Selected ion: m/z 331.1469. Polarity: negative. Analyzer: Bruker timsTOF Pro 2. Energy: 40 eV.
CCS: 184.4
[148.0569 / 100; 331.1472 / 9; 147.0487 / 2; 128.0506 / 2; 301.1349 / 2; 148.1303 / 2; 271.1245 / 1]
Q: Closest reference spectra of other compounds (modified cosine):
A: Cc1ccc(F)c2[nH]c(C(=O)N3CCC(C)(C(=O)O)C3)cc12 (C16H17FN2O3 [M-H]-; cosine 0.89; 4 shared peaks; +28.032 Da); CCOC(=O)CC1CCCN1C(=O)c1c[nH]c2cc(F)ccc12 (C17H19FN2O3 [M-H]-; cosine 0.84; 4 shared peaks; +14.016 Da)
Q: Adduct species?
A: [M-H]-
Q: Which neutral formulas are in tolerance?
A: C13H24F4N2OS (-1.1 ppm), C18H21FN2O3 (+1.7 ppm), C10H25FN4O5S (+3.6 ppm), C9H25ClN6O5 (-10.0 ppm); 52 CHNOPSFCl formulas within 10 ppm
Q: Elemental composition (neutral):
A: C18H21FN2O3
Q: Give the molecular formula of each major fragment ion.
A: 148.0569 C9H7FN-
Q: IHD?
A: 9
Q: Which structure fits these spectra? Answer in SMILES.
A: Cc1ccc(F)c2[nH]c(C(=O)NC3CCOC34CCOCC4)cc12
